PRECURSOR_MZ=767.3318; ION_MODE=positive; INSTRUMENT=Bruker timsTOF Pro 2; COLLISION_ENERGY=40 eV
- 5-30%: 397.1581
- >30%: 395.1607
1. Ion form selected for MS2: [2M+Na]+
2. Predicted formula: C20H25ClN4O
3. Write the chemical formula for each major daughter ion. 395.1607 C20H25ClN4NaO+
